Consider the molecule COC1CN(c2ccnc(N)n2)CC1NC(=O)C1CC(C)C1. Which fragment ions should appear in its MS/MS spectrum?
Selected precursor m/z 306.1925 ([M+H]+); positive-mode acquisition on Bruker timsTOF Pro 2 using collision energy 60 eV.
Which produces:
67.0293|0.05
81.0449|0.13
92.0496|0.12
93.0447|0.06
94.0404|0.34
95.0475|0.19
108.0557|0.11
110.0585|0.09
111.0668|0.10
117.0452|0.12
119.0609|0.06
123.0670|0.40
134.0593|0.08
135.0672|0.42
144.0559|0.37
153.0772|0.13
161.0829|1.00
163.0976|0.07
193.1092|0.10
210.1350|0.07
